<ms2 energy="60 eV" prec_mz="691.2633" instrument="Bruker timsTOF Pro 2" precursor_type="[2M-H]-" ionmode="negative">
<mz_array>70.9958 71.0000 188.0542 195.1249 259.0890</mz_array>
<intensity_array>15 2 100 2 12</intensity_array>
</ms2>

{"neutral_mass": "346.1351", "formula": "C18H22N2O3S", "precursor_ion": "C36H43N4O6S2-", "groups": "carboxylic acid; amide; benzene ring; thiazole", "smiles": "CCN(CC(C)C(=O)O)C(=O)c1sc(Cc2ccccc2)nc1C"}
